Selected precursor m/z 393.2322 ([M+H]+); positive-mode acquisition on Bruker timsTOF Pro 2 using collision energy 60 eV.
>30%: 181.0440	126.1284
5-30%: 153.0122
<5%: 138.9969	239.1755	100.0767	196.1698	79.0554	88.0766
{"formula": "C20H32N4O2S", "smiles": "O=C(Nc1nc2c(s1)CCCC2)N1CCC(CCCN2CCOCC2)CC1"}
